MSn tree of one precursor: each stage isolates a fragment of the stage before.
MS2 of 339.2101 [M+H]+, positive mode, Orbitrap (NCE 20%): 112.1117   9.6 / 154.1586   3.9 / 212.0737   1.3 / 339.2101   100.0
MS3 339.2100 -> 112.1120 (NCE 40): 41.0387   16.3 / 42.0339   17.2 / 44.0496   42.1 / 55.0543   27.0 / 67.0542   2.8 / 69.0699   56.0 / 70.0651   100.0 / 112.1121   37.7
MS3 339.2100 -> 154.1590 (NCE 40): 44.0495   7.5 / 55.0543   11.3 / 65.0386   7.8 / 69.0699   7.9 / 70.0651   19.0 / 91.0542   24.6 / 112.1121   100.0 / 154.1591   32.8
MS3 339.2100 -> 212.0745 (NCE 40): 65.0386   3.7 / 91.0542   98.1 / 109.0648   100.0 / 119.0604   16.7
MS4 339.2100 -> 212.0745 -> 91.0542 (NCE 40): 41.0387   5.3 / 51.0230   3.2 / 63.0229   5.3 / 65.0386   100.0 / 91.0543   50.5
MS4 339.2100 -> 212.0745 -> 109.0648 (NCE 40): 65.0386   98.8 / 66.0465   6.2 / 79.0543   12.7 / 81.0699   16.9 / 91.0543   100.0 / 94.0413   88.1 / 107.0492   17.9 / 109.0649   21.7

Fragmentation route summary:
C18H31N2O2S+ -(C11H17NO2S)-> C7H14N+
C18H31N2O2S+ -(C8H11NO2S)-> C10H20N+
C18H31N2O2S+ -(C8H17N)-> C10H14NO2S+ -(C3H7NO2S)-> C7H7+
FORMULA	C18H30N2O2S
SMILES	Cc1cccc(S(=O)(=O)N(C)C(C)CCN2CCC(C)CC2)c1
